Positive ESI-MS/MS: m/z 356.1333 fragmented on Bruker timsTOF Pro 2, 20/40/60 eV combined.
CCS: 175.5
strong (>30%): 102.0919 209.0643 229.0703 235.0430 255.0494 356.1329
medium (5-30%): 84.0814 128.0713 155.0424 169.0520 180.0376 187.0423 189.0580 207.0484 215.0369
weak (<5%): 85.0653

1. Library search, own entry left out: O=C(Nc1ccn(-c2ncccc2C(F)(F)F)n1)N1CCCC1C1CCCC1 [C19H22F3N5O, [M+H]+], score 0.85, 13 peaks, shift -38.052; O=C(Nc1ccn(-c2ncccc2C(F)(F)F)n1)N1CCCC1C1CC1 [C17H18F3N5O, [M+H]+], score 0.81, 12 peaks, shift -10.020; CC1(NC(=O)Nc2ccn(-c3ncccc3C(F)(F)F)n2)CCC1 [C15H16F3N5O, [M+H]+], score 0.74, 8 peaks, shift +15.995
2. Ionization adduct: [M+H]+
3. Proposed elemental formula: C15H16F3N5O2
4. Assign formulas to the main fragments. 255.0494 C10H6F3N4O+; 235.0430 C10H5F2N4O+; 229.0703 C9H8F3N4+; 102.0919 C5H12NO+; 84.0814 C5H10N+
5. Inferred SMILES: n1c(NC(=O)N2CCCC2CO)ccn1-c1ncccc1C(F)(F)F
